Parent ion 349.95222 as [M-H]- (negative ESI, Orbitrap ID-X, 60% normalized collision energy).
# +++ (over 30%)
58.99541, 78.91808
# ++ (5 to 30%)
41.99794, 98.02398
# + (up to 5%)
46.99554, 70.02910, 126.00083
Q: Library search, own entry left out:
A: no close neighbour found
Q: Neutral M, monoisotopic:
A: 350.9598
Q: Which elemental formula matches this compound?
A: C11H14BrNO3S2
Q: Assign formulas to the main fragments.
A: 58.99541 C2H3S-, 41.99794 CNO-
Q: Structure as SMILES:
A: O=C(NCC1(O)CSCCSC1)c1ccc(Br)o1
Q: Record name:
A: 5-Bromo-N-[(6-hydroxy-1,4-dithiepan-6-yl)methyl]furan-2-carboxamide
